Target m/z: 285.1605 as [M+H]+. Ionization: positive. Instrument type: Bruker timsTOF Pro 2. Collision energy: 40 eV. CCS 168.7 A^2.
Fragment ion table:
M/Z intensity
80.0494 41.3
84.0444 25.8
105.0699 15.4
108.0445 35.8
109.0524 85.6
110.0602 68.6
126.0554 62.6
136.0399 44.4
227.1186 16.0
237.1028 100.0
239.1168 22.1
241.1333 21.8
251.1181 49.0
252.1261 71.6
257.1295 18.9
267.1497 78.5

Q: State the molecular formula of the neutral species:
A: C17H20N2O2
Q: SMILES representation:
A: O=c1cc(C(=O)Nc2c(CC)cccc2CC)ccn1C
Q: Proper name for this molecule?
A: N-(2,6-diethylphenyl)-1-methyl-2-oxo-1,2-dihydropyridine-4-carboxamide
